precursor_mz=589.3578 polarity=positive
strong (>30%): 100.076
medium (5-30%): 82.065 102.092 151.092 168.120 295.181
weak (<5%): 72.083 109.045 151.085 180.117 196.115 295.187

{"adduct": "[2M+H]+", "neutral_mass": "294.1744", "formula": "C16H23FN2O2", "fragments": "151.092 C10H12F+; 100.076 C5H10NO+; 82.065 C5H8N+", "smiles": "c1cccc(F)c1C(C)(C)CNC(=O)C1NCCOC1C", "instrument": "Bruker timsTOF Pro 2", "collision_energy": "60 eV", "ccs": "235.7"}
